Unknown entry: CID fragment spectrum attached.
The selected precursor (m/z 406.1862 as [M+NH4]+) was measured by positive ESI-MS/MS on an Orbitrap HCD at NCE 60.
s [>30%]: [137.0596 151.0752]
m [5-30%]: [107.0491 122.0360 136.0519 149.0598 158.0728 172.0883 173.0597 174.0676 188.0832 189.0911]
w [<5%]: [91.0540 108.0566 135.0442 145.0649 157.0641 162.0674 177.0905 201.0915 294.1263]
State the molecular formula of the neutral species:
C21H24O7
Which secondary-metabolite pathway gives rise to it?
Shikimates and Phenylpropanoids; Lignans
Structure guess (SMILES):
COc1cc(CC2(O)C(=O)OCC2Cc2ccc(OC)c(OC)c2)ccc1O
Chemical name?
Trachelogenin
